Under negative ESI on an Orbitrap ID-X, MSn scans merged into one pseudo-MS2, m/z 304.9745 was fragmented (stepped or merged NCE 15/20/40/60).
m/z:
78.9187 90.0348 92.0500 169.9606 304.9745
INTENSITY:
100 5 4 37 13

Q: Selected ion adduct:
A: [M-H]-
Q: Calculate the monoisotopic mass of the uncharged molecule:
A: 305.9826
Q: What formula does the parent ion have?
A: C13H10BrN2S-
Q: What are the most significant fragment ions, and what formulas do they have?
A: 169.9606 C6H5BrN-, 90.0348 C6H4N-, 78.9187 Br-
Q: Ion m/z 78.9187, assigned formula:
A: Br-
Q: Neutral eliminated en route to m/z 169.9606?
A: C7H5NS
Q: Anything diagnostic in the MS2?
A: 78.9187 = bromide
Q: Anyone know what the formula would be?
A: C13H11BrN2S
Q: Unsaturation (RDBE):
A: 9
Q: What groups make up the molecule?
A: aniline nitrogen, benzene ring, aryl bromide
Q: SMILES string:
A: c1cccc(NC(=S)Nc2ccccc2)c1Br
